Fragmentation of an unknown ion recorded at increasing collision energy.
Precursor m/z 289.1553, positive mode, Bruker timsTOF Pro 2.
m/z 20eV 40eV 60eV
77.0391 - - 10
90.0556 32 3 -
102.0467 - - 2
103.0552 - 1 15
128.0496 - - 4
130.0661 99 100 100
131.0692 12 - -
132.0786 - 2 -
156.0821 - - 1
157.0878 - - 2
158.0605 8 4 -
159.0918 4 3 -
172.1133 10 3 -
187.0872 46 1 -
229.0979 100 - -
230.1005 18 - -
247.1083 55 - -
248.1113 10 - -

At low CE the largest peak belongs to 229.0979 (C13H13N2O2+); by high CE, 130.0661 (C9H8N+) is largest.
adduct: [M+H]+
formula: C16H20N2O3
smiles: CC(C)OC(=O)CCNC(=O)Cc1c[nH]c2ccccc12
